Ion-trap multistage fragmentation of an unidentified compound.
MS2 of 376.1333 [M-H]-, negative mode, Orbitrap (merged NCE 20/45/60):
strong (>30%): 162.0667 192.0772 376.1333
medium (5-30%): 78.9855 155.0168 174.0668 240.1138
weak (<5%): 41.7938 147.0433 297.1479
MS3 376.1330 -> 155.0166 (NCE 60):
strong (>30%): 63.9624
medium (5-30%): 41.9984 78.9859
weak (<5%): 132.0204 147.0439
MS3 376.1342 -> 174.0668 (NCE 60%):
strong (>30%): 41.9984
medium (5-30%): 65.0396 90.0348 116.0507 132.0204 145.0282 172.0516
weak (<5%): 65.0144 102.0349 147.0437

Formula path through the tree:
C18H22N3O4S- -(C11H15N3O2)-> C7H7O2S-
C18H22N3O4S- -(C9H14O3S)-> C9H8N3O-
Which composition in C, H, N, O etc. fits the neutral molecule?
C18H23N3O4S
In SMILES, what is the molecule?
C1(c2cc(NC(=O)c3cc(S(C)(=O)=O)ccc3CC)n[nH]2)CCOCC1
